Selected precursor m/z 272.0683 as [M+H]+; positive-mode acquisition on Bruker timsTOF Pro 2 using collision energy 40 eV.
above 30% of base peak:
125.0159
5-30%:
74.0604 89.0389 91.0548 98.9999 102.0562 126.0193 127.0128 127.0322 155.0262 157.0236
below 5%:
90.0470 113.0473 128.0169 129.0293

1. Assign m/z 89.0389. C7H5+
2. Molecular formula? C12H14ClNO4
3. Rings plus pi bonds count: 6
4. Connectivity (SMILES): Cc1cc(Cl)ccc1OCC(=O)N(C)CC(=O)O
